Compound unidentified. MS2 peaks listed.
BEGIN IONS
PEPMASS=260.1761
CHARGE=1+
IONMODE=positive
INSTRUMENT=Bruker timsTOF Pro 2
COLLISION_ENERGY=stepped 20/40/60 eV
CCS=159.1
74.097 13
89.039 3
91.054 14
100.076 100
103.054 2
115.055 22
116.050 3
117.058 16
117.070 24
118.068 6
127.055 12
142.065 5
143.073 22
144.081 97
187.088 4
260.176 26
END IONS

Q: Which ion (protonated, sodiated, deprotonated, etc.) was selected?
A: [M+H]+
Q: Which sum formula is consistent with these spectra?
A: C15H21N3O
Q: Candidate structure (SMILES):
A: CC(C)N(C)C(=O)NCCc1ccc2[nH]ccc2c1
